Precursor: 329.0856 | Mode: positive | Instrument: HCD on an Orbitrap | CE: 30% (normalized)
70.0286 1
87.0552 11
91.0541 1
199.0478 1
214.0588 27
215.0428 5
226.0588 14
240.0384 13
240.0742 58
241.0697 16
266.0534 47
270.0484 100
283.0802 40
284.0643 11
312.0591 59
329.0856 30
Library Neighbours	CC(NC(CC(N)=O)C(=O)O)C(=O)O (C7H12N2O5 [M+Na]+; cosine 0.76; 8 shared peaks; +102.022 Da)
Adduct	[M+H]+
Formula	C13H11F3N4O3
Smiles	NC(=O)CC(Nc1nc(C(F)(F)F)nc2ccccc12)C(=O)O
Name	3-carbamoyl-2-{[2-(trifluoromethyl)quinazolin-4-yl]amino}propanoic acid
